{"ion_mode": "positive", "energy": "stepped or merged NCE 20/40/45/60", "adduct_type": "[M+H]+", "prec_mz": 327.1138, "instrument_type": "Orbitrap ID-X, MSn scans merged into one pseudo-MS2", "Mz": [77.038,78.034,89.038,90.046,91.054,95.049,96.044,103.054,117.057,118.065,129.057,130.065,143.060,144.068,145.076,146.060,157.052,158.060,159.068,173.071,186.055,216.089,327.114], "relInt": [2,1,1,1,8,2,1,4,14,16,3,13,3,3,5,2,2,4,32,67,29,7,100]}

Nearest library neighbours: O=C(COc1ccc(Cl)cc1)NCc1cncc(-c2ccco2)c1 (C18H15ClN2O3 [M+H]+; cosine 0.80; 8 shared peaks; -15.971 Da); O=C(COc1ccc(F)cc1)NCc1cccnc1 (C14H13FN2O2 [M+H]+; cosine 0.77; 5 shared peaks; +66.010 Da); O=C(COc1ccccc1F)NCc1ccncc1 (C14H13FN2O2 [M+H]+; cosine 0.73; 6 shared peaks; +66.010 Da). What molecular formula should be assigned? C18H15FN2O3. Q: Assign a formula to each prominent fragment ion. 186.055 C11H8NO2+, 173.071 C10H9N2O+, 159.068 C10H9NO+. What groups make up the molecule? amide; benzene ring; pyridine; furan; aryl fluoride. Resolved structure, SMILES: O=C(COc1ccc(F)cc1)NCc1ccnc(-c2ccco2)c1.
